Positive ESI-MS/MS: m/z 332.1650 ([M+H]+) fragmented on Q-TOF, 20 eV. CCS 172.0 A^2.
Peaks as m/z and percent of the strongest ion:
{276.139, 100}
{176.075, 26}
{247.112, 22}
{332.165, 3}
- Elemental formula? C14H25N3O4S
- Please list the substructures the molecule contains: amide, sulfonamide, pyrrolidine
- Translate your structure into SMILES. CCCS(=O)(=O)N1CCCC1C(=O)N1CCN(C(=O)CC)C1
